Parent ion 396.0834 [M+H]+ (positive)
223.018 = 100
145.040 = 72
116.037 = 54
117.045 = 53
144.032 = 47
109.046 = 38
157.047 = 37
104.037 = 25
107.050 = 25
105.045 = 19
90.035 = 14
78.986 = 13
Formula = C17H15F2N3O4S
Fragments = 157.047 C8H7F2O+; 116.037 C7H4N2+; 107.050 C7H7O+; 78.986 CH3O2S+
Smiles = CS(=O)(=O)c1nc(C(=O)NCc2cccc(OC(F)F)c2)c2ccccn12
Instrument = Bruker timsTOF Pro 2
Collision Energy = 60 eV
Ccs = 189.4
